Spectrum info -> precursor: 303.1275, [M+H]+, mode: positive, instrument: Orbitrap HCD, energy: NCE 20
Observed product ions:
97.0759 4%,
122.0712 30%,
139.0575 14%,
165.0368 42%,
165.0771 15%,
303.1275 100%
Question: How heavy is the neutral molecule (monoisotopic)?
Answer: 302.1201
Question: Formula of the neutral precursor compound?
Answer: C15H18N4OS
Question: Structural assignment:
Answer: Cc1nn(C)cc1C=NNC(=O)c1csc2c1CCCC2
Question: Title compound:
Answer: N'-[(E)-(1,3-dimethyl-1H-pyrazol-4-yl)methylidene]-4,5,6,7-tetrahydro-1-benzothiophene-3-carbohydrazide
